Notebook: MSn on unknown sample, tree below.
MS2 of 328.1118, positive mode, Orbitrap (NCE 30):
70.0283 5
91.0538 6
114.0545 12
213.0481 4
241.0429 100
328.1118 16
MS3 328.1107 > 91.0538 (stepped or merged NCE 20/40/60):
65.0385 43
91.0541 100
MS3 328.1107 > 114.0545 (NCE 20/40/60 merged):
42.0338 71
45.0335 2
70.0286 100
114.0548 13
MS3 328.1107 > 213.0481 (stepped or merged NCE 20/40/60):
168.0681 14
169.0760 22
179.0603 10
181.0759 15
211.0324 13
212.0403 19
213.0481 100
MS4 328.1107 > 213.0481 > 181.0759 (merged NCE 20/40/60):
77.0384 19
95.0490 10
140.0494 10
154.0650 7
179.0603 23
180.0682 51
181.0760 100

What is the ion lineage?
C17H18N3O2S+ -(C12H10N2S)-> C5H8NO2+
C17H18N3O2S+ -(C5H9NO2)-> C12H9N2S+ -(S)-> C12H9N2+
Q: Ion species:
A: [M+H]+
Q: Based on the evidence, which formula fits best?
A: C17H17N3O2S
Q: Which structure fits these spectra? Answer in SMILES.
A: Cc1nn(-c2ccccc2)c2sc(C(=O)N3CCOCC3)cc12
